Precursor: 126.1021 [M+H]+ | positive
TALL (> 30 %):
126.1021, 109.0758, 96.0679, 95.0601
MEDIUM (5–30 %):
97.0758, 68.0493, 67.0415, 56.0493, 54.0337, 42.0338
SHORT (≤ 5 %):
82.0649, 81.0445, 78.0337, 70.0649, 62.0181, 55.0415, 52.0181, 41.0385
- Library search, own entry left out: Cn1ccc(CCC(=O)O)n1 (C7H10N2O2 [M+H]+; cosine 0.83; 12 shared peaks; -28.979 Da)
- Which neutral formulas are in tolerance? C6H11N3 (-3.8 ppm)
- Give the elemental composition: C6H11N3
- Based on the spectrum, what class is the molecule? Azoles
- Structure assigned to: 3-Methylhistamine
- SMILES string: Cn1cncc1CCN
- MS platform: Orbitrap ID-X, MSn scans merged into one pseudo-MS2
- Collision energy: NCE 20/40/45/60 merged
